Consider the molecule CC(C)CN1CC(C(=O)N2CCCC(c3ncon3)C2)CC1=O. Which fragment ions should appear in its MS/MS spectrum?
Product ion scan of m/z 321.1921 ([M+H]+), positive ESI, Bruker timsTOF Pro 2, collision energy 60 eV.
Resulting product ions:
abundant [30-100%]: 126.103 [C6H12N3+]; 86.098 [C5H12N+]; 154.098 [C7H12N3O+]; 84.045 [C4H6NO+]; 109.077 [C6H9N2+]. less abundant [5-30%]: 180.077 [C8H10N3O2+]; 82.065 [C5H8N+]; 208.109 [C10H14N3O2+]; 92.050 [C6H6N+]; 84.082 [C5H10N+]; 83.062 [C4H7N2+]; 80.051 [C5H6N+]; 152.082 [C7H10N3O+]; 125.073 [C6H9N2O+]; 84.056 [C3H6N3+]; 123.056 [C6H7N2O+]; 96.069 [C5H8N2+]; 95.061 [C5H7N2+]; 180.113 [C9H14N3O+]. low abundance [0-5%]: 137.072 [C7H9N2O+].
